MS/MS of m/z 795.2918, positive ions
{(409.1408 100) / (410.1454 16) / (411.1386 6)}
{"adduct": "[2M+Na]+", "formula": "C20H23ClN4O2", "rdbe": "11", "instrument": "Bruker timsTOF Pro 2", "collision_energy": "40 eV", "ccs": "280.1"}
